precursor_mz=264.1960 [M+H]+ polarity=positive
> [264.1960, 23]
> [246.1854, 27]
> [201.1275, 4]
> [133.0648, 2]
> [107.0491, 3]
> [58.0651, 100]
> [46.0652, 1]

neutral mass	263.1885
formula	C16H25NO2
precursor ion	C16H26NO2+
neutral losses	H2O (water) to 246.1854
diagnostic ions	58.0651 = dimethyliminium
class	Alcohols and polyols
groups	phenol, alcohol, tertiary amine, benzene ring
name	Desvenlafaxine
smiles	CN(C)CC(c1ccc(O)cc1)C1(O)CCCCC1
instrument	Orbitrap ID-X
collision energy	NCE 20%
